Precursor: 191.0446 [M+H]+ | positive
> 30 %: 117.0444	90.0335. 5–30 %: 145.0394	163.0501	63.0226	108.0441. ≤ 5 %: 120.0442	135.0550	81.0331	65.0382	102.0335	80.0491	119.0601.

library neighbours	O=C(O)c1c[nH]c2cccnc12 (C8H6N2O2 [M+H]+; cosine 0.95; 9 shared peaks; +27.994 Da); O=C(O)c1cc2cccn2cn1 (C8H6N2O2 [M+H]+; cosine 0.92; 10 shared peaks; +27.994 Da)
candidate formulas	C6H10ClF3O (+0.5 ppm), C5H10F3O2P (+1.4 ppm), C7H8F2N2S (-1.6 ppm), C9H6N2O3 (-2.7 ppm)
formula	C9H6N2O3
precursor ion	C9H7N2O3+
smiles	O=C(O)c1ccc2c(=O)[nH]ccc2n1
name	5-oxo-5,6-dihydro-1,6-naphthyridine-2-carboxylic acid
instrument	Orbitrap ID-X
collision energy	60% (normalized)
